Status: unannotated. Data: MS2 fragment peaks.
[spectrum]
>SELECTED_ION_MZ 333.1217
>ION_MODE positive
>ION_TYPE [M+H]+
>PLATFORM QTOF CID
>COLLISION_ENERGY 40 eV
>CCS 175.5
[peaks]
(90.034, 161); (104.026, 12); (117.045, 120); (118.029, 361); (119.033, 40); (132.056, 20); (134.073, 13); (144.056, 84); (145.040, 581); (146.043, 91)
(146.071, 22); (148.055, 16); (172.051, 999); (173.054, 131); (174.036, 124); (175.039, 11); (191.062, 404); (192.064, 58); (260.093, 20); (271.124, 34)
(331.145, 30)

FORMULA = C16H12N8O
SMILES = O=C(Nc1cccc(-n2cnnn2)c1)c1ccc(-n2cncn2)cc1
